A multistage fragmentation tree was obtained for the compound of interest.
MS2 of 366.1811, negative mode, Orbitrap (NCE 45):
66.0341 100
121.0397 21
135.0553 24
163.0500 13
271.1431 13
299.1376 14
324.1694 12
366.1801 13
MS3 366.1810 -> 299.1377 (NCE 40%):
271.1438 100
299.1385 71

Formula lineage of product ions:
C21H24N3O3- -(C4H5N)-> C17H19N2O3-
Adduct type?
[M-H]-
Assigned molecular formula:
C21H25N3O3
Predicted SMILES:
C1CCCC(CC(=O)Nc2ccc3c(c2)OCC(=O)N3)(Cn2cccc2)C1
